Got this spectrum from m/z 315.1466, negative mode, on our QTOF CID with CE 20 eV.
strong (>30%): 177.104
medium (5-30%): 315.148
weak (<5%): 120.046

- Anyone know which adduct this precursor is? [M-H]-
- Monoisotopic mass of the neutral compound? 316.1535
- Which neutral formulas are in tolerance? C16H20N4O3 (+1.1 ppm), C15H24O7 (+5.3 ppm), C9H17FN10O2 (+5.9 ppm), C9H25N4O6P (+8.6 ppm), C16H25FO3S (+9.6 ppm); 37 CHNOPSFCl formulas within 10 ppm
- Give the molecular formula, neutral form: C16H20N4O3
- Loss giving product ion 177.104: C6H6N2O2
- Notes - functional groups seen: phenol; aniline nitrogen; urea; benzene ring; piperazine
- What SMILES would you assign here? Cc1cc(CNC(=O)N2CCN(c3cccc(O)c3)CC2)on1
